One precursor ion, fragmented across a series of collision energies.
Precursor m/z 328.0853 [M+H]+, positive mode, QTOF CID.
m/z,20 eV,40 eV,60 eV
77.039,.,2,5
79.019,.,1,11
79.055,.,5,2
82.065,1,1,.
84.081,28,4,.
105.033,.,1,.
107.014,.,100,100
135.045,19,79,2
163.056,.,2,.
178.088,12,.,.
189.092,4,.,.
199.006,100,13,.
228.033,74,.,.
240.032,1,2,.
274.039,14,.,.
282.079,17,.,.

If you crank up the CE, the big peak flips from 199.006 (C8H7O4S+) to 107.014 (C6H3O2+).
Q: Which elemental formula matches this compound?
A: C14H17NO6S
Q: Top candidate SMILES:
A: C1COc2cccc(S(=O)(=O)N(CC(=O)O)C3CCC3)c2O1
